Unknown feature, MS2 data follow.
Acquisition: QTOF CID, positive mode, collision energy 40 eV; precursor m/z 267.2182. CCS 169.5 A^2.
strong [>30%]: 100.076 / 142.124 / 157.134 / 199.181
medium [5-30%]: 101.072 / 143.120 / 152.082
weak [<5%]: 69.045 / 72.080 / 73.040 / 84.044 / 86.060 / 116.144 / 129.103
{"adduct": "[M+H]+", "neutral_mass": "266.2107", "precursor_ion": "C14H27N4O+", "fragments": "199.181 C11H23N2O+, 157.134 C8H17N2O+, 152.082 C7H10N3O+, 142.124 C8H16NO+, 100.076 C5H10NO+", "formula": "C14H26N4O", "groups": "urea; imidazole", "smiles": "N(CCCn1ccnc1)C(=O)N(CC(C)C)C(C)C", "name": "1-[3-(1H-imidazol-1-yl)propyl]-3-(2-methylpropyl)-3-(propan-2-yl)urea"}
